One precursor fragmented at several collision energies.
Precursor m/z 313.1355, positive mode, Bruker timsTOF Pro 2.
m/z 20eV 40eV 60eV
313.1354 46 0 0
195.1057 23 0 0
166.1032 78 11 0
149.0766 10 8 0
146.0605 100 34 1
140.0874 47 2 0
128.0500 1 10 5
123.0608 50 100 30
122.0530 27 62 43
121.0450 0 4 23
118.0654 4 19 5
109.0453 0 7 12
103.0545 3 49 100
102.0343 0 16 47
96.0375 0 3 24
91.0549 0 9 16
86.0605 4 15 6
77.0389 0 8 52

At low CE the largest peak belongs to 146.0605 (C9H8NO+); by high CE, 103.0545 (C8H7+) is largest.
Adduct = [M+H]+
Formula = C18H17FN2O2
Smiles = CC(Oc1ccc(C#N)cc1)C(=O)NCCc1cccc(F)c1
